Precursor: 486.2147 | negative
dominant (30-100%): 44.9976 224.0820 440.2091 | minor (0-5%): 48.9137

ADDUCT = [M+HCOO]-
NEUTRAL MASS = 441.2165
CANDIDATE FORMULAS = C26H27N5O2 (0.0 ppm), C19H33F2NO8 (-2.1 ppm), C22H36Cl2F3N (-2.7 ppm), C15H30ClF2N9O2 (-3.2 ppm); 52 CHNOPSFCl formulas within 5 ppm
FORMULA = C26H27N5O2
GROUPS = amide, tertiary amine, benzene ring, pyridine, piperidine, imidazole
NAME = N-(1-BENZYLPIPERIDIN-4-YL)-2-{2-OXO-3-PHENYL-1H,2H,3H-IMIDAZO[4,5-B]PYRIDIN-1-YL}ACETAMIDE
SMILES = c1(CN2CCC(NC(=O)Cn3c(=O)n(-c4ccccc4)c4ncccc43)CC2)ccccc1
INSTRUMENT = Orbitrap ID-X
COLLISION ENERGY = 15% (normalized)
